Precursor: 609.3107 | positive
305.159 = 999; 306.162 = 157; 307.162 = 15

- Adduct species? [2M+H]+
- Monoisotopic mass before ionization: 304.1511
- What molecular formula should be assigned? C13H19F3N4O
- Instrument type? Bruker timsTOF Pro 2
- Which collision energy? 20 eV
- CCS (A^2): 226.4
